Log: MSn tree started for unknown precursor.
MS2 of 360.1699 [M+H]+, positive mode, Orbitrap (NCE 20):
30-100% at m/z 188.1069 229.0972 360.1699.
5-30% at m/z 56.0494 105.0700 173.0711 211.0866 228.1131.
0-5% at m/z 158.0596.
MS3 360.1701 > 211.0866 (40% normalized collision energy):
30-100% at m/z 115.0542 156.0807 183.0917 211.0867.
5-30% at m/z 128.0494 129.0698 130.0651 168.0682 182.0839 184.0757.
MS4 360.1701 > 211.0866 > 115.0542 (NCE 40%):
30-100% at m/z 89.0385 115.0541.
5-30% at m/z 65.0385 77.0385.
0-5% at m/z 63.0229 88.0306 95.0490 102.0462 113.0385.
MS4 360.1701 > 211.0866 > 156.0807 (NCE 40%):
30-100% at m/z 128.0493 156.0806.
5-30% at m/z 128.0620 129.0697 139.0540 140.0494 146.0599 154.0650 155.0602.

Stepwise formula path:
C22H22N3O2+ -(C9H11NO)-> C13H11N2O+ -(C4H4N2O)-> C9H7+
C22H22N3O2+ -(C9H11NO)-> C13H11N2O+ -(C2HNO)-> C11H10N+
Q: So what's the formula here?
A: C22H21N3O2
Q: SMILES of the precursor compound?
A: Cc1ccccc1CC(=O)N1CC(n2nc(-c3ccccc3)ccc2=O)C1
